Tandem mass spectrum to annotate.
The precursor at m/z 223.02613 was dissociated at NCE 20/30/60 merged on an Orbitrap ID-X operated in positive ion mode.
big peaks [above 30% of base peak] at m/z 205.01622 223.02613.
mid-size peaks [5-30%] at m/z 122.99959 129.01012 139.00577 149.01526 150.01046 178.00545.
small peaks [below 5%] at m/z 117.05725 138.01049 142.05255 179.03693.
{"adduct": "[M+H]+", "precursor_ion": "C10H8ClN2O2+", "formula": "C10H7ClN2O2", "groups": "carboxylic acid, benzene ring, pyrazole, aryl chloride", "smiles": "O=C(O)c1cn[nH]c1-c1ccc(Cl)cc1"}
